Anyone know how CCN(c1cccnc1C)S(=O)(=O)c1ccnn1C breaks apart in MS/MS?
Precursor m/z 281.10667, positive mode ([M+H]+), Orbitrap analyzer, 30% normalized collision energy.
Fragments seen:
93.05690=13
94.06470=4
108.06777=9
119.07255=4
121.07560=100
135.09133=6
136.09911=57
281.10702=11
